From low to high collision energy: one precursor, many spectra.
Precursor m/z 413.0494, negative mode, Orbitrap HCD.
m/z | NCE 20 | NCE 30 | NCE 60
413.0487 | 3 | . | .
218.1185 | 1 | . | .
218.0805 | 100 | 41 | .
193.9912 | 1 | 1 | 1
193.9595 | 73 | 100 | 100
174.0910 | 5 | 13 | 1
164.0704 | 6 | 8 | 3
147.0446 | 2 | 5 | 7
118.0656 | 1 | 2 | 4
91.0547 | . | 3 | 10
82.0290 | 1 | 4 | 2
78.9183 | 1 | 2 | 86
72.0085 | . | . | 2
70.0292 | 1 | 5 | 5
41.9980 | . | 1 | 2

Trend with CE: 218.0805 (C12H12NO3-) dominant early, 193.9595 (C8H5BrN-) dominant late.
- State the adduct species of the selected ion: [M-H]-
- Identify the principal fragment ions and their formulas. 218.0805 C12H12NO3-, 193.9595 C8H5BrN-, 174.0910 C11H12NO-, 91.0547 C7H7-, 78.9183 Br-
- Top-ranked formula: C20H19BrN2O3
- Connectivity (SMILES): O=C(CCn1ccc2c(Br)cccc21)NC(Cc1ccccc1)C(=O)O
